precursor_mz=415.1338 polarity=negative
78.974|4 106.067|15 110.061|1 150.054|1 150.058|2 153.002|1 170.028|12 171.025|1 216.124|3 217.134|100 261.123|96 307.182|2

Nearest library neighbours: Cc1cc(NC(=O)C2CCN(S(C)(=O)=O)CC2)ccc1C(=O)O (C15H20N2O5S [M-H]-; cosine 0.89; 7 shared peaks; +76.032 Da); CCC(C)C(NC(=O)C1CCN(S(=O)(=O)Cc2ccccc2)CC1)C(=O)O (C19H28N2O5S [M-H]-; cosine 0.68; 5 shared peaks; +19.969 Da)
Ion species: [M-H]-
Neutral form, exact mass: 416.1406
Formula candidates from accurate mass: C21H24N2O5S (+1.2 ppm), C14H27ClFN4O5P (+4.6 ppm), C15H26ClF5O5 (+5.2 ppm), C16H30ClFN2O3S2 (+9.7 ppm); 189 CHNOPSFCl formulas within 10 ppm
Suggest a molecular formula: C21H24N2O5S
Enter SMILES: Cc1cc(NC(=O)C2CCN(S(=O)(=O)Cc3ccccc3)CC2)ccc1C(=O)O
Instrument: Bruker timsTOF Pro 2
Collision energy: 40 eV
Collision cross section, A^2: 211.6
